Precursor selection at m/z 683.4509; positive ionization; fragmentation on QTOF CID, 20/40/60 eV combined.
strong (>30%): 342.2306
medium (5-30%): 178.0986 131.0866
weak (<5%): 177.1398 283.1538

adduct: [2M+H]+
formula: C19H27N5O
smiles: CC(C)Nc1cccc(CNC(=O)N2CCCc3c(cnn3C)C2)c1
